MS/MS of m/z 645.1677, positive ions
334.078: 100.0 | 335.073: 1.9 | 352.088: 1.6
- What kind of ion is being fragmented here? [2M+Na]+
- Molecular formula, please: C14H12F3N3O2
- MS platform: Bruker timsTOF Pro 2
- Which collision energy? 20/40/60 eV combined
- CCS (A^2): 219.8
